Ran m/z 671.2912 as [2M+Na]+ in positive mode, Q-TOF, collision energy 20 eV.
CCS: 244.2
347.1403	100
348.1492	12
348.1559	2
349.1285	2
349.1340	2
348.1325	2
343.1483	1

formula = C16H24N2O3S
rdbe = 6
